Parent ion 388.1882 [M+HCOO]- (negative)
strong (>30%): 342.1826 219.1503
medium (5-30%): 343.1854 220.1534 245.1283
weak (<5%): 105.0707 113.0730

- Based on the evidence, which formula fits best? C19H25N3O3
- Can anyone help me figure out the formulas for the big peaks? 342.1826 C19H24N3O3-; 245.1283 C14H17N2O2-; 219.1503 C13H19N2O-; 105.0707 C8H9-
- So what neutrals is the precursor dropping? CH2O2 (formic acid from the adduct) to 342.1826
- Suggested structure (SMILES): Cc1ccccc1CC(C)(C)NC(=O)CNC(=O)NCc1ccco1
- Instrument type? Bruker timsTOF Pro 2
- Which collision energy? 20 eV
- CCS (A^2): 193.0
